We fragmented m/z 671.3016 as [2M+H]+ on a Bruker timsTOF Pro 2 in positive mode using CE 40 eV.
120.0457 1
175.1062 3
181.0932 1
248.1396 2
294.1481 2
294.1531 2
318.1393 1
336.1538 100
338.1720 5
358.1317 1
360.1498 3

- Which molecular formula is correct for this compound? C16H21N3O5
- Fragmentation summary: 336.1538 C16H22N3O5+; 175.1062 C7H15N2O3+
- Suggested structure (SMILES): CC(=O)N(CC(=O)O)CC1CN(C(=O)Cc2cccnc2)CCO1
